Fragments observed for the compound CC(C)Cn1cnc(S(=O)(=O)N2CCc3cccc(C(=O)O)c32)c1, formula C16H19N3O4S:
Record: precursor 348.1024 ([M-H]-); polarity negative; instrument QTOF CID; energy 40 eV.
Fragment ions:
strong (>30%): 187.055 123.093 [C7H11N2-]
medium (5-30%): 304.115 [C15H18N3O2S-] 122.085 [C7H10N2-] 117.059 [C8H7N-] 116.052 [C8H6N-]
weak (<5%): 182.072 138.080 129.984 [C3H2N2O2S-] 82.017 63.963 [O2S-]
